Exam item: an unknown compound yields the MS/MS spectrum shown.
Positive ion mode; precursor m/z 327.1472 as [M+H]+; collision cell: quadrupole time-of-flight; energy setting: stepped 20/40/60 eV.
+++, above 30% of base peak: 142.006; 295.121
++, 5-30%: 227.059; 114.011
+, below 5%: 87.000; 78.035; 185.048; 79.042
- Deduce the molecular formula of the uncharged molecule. C16H23ClN2O3
- Structure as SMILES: COC1CCCC1C1COCCN1C(=O)c1cc(Cl)cn1C
